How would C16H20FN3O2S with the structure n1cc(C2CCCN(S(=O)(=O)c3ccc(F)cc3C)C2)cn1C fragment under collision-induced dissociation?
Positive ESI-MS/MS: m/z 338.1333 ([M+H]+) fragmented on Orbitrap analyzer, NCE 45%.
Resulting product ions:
202.0334 13
173.0067 100
149.1072 68
148.0994 21
137.1071 19
137.0507 36
133.0757 20
127.0551 11
125.0394 14
122.0836 15
121.0757 9
109.0757 15
109.0445 39
95.0600 96
83.0600 13
70.0648 12
